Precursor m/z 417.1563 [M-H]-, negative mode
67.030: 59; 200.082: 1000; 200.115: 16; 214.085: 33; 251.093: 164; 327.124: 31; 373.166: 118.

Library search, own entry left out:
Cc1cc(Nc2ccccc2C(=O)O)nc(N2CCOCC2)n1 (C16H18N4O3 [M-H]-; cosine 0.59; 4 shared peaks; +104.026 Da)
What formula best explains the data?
C23H22N4O4
Peak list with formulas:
373.166 C22H21N4O2-, 327.124 C20H15N4O-, 251.093 C14H11N4O-, 200.082 C11H10N3O-, 67.030 C3H3N2-
Which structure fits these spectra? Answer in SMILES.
CCOc1ccccc1C1C=C(C(=O)O)Nc2c(C(=O)Nc3cccc(C)c3)cnn21
Instrument:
Orbitrap ID-X
Collision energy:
NCE 30%
